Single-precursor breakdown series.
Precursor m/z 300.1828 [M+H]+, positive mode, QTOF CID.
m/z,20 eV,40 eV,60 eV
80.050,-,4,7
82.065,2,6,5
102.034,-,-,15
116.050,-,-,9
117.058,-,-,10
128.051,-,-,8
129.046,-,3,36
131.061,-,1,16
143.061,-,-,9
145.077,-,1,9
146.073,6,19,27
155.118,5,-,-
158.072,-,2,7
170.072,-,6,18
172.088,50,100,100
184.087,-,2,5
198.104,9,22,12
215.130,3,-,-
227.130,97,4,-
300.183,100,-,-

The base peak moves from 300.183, C16H22N5O+, at the lowest energy to 172.088, C10H10N3+, at the highest.
Fragments: 227.130 C13H15N4+; 198.104 C12H12N3+; 172.088 C10H10N3+; 170.072 C10H8N3+; 146.073 C8H8N3+; 131.061 C8H7N2+; 129.046 C8H5N2+
Formula: C16H21N5O
Smiles: c12ccccc1c(N1CCN(CCC(=O)NC)CC1)nnc2
